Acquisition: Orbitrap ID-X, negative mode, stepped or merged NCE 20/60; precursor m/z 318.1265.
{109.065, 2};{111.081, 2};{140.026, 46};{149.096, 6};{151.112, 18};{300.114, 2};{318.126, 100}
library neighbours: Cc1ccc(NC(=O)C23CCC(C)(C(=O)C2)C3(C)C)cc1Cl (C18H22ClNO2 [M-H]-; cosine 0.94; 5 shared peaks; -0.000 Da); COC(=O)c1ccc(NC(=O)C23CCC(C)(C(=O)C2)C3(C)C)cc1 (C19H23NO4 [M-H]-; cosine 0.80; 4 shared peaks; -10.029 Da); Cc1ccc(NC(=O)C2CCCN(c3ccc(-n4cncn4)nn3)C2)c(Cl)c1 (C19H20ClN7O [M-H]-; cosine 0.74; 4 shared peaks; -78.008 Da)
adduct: [M-H]-
formula: C18H22ClNO2
fragments: 151.112 C10H15O-; 149.096 C10H13O-; 140.026 C7H7ClN-
smiles: Cc1c(Cl)cccc1NC(=O)C12CCC(C)(C(=O)C1)C2(C)C
